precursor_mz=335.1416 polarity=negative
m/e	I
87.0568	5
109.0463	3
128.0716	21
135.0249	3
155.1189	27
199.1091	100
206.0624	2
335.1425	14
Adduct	[M-H]-
Neutral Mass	336.1485
Formula	C17H21FN2O4
Fragments	199.1091 C9H15N2O3-; 155.1189 C8H15N2O-; 135.0249 C8H4FO-; 128.0716 C6H10NO2-; 87.0568 C3H7N2O-
Smiles	CN(CC(=O)N1CCCC(C(=O)O)C1)C(=O)Cc1cccc(F)c1
Name	1-{2-[2-(3-fluorophenyl)-N-methylacetamido]acetyl}piperidine-3-carboxylic acid
Instrument	Bruker timsTOF Pro 2
Collision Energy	20/40/60 eV combined
Ccs	177.5
